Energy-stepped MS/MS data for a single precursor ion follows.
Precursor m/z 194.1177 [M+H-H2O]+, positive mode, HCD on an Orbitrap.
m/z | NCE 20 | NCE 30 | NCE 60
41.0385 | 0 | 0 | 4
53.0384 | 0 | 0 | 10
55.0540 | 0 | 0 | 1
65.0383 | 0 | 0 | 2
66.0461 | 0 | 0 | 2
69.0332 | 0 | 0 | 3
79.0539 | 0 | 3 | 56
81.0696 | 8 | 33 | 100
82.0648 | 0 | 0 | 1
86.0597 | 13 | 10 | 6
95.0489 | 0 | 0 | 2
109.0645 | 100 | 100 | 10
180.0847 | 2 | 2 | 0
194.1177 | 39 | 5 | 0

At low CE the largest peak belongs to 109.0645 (C7H9O+); by high CE, 81.0696 (C6H9+) is largest.
Fragment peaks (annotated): 109.0645 C7H9O+; 86.0597 C4H8NO+; 81.0696 C6H9+; 79.0539 C6H7+
What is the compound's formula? C11H17NO3
What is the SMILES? O=C(O)C1CCCCC1N1CCCC1=O
